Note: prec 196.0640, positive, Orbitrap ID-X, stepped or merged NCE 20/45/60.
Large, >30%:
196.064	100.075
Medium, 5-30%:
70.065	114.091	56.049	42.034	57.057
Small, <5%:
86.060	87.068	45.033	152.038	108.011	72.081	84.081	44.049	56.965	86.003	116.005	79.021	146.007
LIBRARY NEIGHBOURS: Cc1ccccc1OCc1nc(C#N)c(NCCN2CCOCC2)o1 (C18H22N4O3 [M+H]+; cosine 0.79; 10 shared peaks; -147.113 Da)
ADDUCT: [M+H]+
CANDIDATE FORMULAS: C6H13NO4S (+1.0 ppm), C9H10ClN3 (+2.0 ppm), C5H11FN3O2P (-2.9 ppm), C6H11ClFN3O (-3.8 ppm)
FORMULA: C6H13NO4S
FRAGMENTS: 114.091 C6H12NO+; 100.075 C5H10NO+; 87.068 C4H9NO+; 86.060 C4H8NO+; 70.065 C4H8N+; 57.057 C3H7N+; 56.049 C3H6N+; 42.034 C2H4N+
DIAGNOSTIC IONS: 100.075 = methylene-morpholinium
NAME: MES
SMILES: O=S(=O)(O)CCN1CCOCC1
